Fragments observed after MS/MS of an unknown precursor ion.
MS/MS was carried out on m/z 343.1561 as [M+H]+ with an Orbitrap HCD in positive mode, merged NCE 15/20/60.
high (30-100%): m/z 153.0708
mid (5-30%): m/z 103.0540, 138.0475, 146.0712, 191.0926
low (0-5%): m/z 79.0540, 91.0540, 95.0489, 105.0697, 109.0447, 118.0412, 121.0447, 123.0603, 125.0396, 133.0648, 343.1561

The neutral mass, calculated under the [M+H]+ assumption, is 343.1561 - 1.0073 = 342.1488 Da.
29 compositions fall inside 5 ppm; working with C18H19FN4O2 (-1.1 ppm; RDBE 11).
Proposed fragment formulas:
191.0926 C9H11N4O+, loss of C9H9FO
153.0708 C9H10FO+, loss of C9H10N4O
146.0712 C8H8N3+, loss of C10H12FNO2
138.0475 C8H7FO+, loss of C10H13N4O
121.0447 C8H6F+, loss of C10H14N4O2
105.0697 C8H9+, loss of C10H11FN4O2
103.0540 C8H7+, loss of C10H13FN4O2
Possible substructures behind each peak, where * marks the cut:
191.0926 *NC(=O)Cn1nc(C)c2cccnc21
153.0708 *C(C)c1ccc(OC)c(F)c1
146.0712 *Cn1nc(C)c2cccnc21
121.0447 *c1ccc(C(*)C)cc1F
Best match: COc1ccc(C(C)NC(=O)Cn2nc(C)c3cccnc32)cc1F [C18H19FN4O2]
